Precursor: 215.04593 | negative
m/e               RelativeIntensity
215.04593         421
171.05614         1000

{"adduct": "[M-H]-", "neutral_mass": "216.0535", "candidate_formulas": "C11H8N2O3 (-1.3 ppm), C8H12ClF3O (+1.5 ppm), C6H9ClN6O (+2.6 ppm); 6 CHNOPSFCl formulas within 5 ppm", "formula": "C11H8N2O3", "precursor_ion": "C11H7N2O3-", "smiles": "O=C(O)c1ccc(-c2cccnc2)[nH]c1=O", "instrument": "Orbitrap ID-X", "collision_energy": "NCE 20%"}
